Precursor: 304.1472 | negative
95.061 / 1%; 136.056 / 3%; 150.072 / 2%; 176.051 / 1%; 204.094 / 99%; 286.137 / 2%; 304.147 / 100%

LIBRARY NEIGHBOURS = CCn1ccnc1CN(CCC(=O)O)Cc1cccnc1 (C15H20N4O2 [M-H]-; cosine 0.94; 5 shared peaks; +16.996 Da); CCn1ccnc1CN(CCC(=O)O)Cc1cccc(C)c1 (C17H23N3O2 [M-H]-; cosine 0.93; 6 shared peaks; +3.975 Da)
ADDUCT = [M-H]-
NEUTRAL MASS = 305.1540
FORMULA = C16H20FN3O2
GROUPS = carboxylic acid, tertiary amine, benzene ring, imidazole, aryl fluoride
SMILES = CCn1ccnc1CN(CCC(=O)O)Cc1ccc(F)cc1
INSTRUMENT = Bruker timsTOF Pro 2
COLLISION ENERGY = 20 eV
CCS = 170.3
